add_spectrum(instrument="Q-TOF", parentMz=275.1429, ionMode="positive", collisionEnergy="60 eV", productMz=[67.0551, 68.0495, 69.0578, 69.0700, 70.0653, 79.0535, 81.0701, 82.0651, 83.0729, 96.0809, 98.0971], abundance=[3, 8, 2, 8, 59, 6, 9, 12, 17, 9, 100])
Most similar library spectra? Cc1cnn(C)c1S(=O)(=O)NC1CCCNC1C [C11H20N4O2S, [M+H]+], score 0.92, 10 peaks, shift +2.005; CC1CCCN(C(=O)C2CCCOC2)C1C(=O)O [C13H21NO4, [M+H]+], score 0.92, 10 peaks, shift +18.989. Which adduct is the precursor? [M+H]+. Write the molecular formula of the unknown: C12H22N2O3S. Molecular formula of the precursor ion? C12H23N2O3S+. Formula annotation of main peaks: 98.0971 C6H12N+, 96.0809 C6H10N+, 83.0729 C5H9N+, 82.0651 C5H8N+, 70.0653 C4H8N+. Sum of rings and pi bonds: 3. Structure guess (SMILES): C(=O)(NC1CCCS(=O)(=O)C1)C1(C)CCCNC1.
